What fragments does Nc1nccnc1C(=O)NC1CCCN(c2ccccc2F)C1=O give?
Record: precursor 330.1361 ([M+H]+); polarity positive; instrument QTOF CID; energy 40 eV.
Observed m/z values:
strong (>30%): 164.0878 [C10H11FN+]
medium (5-30%): 94.0405 [C4H4N3+] 96.0560 [C4H6N3+] 122.0379 124.0561 [C7H7FN+]
weak (<5%): 191.0942 192.0836 [C11H11FNO+]
CCS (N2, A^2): 174.6
